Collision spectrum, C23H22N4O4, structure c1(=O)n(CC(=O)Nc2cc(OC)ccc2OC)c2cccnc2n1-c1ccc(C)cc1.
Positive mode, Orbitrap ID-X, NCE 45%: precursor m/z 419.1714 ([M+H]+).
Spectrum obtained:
masses <- c(238.0975, 210.1025, 239.1051, 266.0927, 211.1104, 226.0977, 419.1722)
heights <- c(100, 8, 7, 4, 3, 3, 2)
annotation <- c("C14H12N3O+", "C13H12N3+", NA, "C15H12N3O2+", "C13H13N3+", "C13H12N3O+", "C23H23N4O4+")
